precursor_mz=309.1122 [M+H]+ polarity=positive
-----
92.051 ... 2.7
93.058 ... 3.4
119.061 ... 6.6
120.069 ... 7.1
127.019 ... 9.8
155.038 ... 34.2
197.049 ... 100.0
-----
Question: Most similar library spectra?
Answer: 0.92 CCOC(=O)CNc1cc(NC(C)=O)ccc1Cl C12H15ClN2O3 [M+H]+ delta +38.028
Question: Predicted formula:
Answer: C14H17ClN4O2
Question: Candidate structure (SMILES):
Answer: CCCc1noc(CNc2cc(NC(C)=O)ccc2Cl)n1
Question: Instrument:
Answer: Bruker timsTOF Pro 2
Question: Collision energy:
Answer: 20/40/60 eV combined
